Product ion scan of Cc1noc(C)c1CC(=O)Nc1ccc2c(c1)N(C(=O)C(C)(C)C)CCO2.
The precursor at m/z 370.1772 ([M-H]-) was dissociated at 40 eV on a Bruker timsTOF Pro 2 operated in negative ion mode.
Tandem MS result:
175.015	100
147.032	33
257.094	30
110.061	21
285.075	5
259.109	4
370.177	4
174.056	4
120.045	3
173.044	3
92.051	3
100.077	3
342.147	3
205.097	2
Collision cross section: 192.8
